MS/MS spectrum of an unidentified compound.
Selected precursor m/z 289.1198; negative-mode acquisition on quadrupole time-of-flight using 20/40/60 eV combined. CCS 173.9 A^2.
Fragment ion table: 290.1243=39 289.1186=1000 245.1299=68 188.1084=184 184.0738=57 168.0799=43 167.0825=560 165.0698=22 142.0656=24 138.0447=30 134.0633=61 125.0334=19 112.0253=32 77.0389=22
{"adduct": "[M-H]-", "formula": "C15H18N2O4", "smiles": "C(=O)(O)c1ccc(C(=O)N2CCCCC2C(=O)NC)cc1", "name": "4-[2-(methylcarbamoyl)piperidine-1-carbonyl]benzoic acid"}
